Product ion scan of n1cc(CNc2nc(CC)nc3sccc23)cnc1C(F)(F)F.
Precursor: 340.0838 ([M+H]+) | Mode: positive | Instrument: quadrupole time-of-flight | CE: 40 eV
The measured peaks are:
High [>30%]: 124.009 340.084
Mid [5-30%]: 134.022 161.033 163.034 178.044 179.051 180.060
